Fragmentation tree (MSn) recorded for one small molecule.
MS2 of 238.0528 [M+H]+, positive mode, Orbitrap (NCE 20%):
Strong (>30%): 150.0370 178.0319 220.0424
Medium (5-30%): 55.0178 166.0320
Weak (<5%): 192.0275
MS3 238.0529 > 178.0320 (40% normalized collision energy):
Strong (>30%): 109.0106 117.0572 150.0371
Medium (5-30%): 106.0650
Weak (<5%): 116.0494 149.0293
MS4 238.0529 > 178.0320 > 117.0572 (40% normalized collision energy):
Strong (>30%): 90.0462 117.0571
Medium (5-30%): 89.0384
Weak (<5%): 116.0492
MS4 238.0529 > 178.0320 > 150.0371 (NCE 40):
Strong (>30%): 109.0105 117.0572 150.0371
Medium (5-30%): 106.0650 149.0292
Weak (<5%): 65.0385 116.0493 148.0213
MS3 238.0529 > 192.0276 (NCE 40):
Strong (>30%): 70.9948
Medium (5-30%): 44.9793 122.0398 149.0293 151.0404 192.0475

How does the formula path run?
C11H12NO3S+ -(C2H4O2)-> C9H8NOS+ -(CHOS)-> C8H7N+
C11H12NO3S+ -(C2H4O2)-> C9H8NOS+ -(CO)-> C8H8NS+
{"formula": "C11H11NO3S", "smiles": "O=C(O)CCN1C(=O)CSc2ccccc21"}
